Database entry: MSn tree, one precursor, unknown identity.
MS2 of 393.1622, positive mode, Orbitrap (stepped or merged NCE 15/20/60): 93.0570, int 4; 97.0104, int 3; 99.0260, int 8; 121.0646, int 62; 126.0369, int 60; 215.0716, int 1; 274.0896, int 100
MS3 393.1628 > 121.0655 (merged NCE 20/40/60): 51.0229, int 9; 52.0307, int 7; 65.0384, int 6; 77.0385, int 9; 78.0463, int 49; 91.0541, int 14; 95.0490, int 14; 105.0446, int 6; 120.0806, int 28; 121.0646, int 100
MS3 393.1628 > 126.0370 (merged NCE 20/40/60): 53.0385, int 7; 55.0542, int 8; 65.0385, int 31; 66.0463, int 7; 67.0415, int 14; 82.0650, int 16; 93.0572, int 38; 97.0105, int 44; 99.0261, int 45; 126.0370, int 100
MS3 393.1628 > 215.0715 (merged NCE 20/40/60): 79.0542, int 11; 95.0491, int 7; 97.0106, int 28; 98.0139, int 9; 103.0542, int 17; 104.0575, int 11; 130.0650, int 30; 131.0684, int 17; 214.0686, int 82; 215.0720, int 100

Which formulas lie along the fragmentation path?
C23H25N2O2S+ -(C15H16N2OS)-> C8H9O+
C23H25N2O2S+ -(C17H17NO2)-> C6H8NS+
{"adduct": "[M+H]+", "formula": "C23H24N2O2S", "smiles": "COc1ccc(CC(=O)NCC(c2cccs2)N2CCc3ccccc32)cc1"}
